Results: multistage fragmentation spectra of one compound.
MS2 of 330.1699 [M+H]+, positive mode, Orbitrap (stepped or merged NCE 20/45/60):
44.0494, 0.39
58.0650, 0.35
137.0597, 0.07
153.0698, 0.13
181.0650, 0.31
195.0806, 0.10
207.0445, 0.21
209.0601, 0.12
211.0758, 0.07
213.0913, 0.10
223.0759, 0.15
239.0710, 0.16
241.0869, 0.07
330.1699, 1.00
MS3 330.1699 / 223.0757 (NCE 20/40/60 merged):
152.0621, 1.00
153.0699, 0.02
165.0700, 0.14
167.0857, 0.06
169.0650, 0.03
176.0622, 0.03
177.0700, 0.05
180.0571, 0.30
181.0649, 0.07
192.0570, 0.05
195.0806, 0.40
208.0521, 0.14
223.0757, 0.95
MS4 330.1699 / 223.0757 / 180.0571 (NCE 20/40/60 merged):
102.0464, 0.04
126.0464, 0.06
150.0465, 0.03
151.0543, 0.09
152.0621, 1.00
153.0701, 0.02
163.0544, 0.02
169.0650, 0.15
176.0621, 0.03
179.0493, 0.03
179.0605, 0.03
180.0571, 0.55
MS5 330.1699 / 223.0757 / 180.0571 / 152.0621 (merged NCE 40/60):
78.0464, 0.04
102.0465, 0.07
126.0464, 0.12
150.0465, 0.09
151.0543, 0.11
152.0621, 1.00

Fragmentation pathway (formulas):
C19H24NO4+, minus C4H13NO2 gives C15H11O2+, minus C2H3O gives C13H8O+, minus CO gives C12H8+
{"formula": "C19H23NO4", "class": "Alkaloids and derivatives > Morphinans", "name": "Sinomenine", "smiles": "COC1=CC2C3Cc4ccc(OC)c(O)c4C2(CCN3C)CC1=O", "main_family": "Menispermaceae"}
